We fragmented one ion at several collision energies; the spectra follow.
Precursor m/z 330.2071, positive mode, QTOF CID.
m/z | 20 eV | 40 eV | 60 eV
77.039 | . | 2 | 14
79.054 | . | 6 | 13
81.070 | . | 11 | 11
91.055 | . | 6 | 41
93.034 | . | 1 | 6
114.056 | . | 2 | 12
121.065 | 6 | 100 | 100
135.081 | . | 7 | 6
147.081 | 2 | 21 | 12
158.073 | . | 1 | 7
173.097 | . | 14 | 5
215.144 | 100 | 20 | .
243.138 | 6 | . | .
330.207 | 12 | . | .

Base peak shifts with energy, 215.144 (C15H19O+) first, then 121.065 (C8H9O+) at the top of the ramp.
- which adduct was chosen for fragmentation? [M+H]+
- Assign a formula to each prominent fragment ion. 215.144 C15H19O+, 173.097 C12H13O+, 147.081 C10H11O+, 121.065 C8H9O+, 114.056 C5H8NO2+, 91.055 C7H7+, 81.070 C6H9+, 79.054 C6H7+
- Which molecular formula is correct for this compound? C20H27NO3
- Candidate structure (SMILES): COc1cccc(CC2(C(=O)N3CCOCC3)CC3CCC2C3)c1
